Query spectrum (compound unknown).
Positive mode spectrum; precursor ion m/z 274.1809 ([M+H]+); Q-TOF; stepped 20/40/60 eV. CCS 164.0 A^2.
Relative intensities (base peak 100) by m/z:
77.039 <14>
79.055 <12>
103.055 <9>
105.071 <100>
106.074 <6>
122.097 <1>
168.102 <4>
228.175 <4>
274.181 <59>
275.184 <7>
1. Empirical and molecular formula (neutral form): C17H23NO2
2. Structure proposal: Cc1cccc(CN2C(C(=O)O)CC3CCCCC32)c1
3. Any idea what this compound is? 1-[(3-methylphenyl)methyl]-octahydro-1H-indole-2-carboxylic acid
